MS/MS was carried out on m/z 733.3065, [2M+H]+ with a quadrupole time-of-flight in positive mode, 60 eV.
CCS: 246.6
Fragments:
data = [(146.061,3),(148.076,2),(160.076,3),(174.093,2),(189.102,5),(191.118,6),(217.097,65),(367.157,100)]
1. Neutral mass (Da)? 366.1492
2. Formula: C20H19FN4O2
3. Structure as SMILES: O=c1cccc2n1CC1CC2CN(C(=O)NCc2ccc(C#N)c(F)c2)C1
